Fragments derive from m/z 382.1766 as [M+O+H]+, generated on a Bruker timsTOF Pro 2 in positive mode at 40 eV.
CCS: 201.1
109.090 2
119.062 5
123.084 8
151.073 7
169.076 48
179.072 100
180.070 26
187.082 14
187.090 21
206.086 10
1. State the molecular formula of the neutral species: C21H23N3O3
2. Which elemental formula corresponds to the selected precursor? C21H24N3O4+
3. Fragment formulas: 179.072 C10H11O3+; 169.076 C11H9N2+; 119.062 C7H7N2+
4. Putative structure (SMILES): COc1cc(C(=O)N2CCCC2c2nc3ccccc3[nH]2)cc(OC)c1C
